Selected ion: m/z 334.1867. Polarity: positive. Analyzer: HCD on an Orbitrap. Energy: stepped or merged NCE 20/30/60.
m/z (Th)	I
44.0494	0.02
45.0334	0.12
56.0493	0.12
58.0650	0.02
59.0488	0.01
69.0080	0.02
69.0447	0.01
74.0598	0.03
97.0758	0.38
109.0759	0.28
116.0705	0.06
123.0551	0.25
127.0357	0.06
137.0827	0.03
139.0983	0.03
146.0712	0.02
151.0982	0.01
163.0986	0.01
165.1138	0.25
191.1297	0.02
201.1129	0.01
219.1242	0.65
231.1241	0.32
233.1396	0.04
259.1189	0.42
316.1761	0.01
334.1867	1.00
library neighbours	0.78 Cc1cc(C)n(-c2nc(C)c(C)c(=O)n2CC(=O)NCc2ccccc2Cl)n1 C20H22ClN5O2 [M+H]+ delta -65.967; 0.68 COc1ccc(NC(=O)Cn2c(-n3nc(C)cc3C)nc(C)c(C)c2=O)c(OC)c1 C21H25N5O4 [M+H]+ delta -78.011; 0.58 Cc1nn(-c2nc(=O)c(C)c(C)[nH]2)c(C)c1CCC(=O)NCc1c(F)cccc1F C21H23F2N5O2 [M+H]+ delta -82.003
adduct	[M+H]+
formula	C16H23N5O3
fragments	259.1189 C13H15N4O2+, 219.1242 C11H15N4O+, 97.0758 C5H9N2+
groups	amide, methoxy, pyrazole, pyrimidine
smiles	Cc1cc(C)n(-c2nc(CC)cc(=O)n2CC(=O)NCCOC)n1
name	2-(2-(3,5-dimethyl-1H-pyrazol-1-yl)-4-ethyl-6-oxopyrimidin-1(6H)-yl)-N-(2-methoxyethyl)acetamide
